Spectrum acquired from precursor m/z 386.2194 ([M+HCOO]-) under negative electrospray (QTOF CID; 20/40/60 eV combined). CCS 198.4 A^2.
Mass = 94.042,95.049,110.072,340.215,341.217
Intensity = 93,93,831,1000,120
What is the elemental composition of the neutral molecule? C19H27N5O. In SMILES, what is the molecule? c1cccc(CN2CCCC2C(=O)NCCn2cnnc2C(C)C)c1.
